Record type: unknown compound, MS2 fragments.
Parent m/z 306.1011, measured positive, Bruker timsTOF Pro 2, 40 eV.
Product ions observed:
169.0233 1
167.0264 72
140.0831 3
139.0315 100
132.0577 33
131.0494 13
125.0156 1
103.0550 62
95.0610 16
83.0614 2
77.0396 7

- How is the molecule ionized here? [M+H]+
- Which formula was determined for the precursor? C15H17ClN3O2+
- Determine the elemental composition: C15H16ClN3O2
- Double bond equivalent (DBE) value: 9
- Structural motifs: amide; benzene ring; pyrazole; aryl chloride
- Give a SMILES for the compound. Cc1cnn(CC(=O)NC2CCOc3c(Cl)cccc32)c1
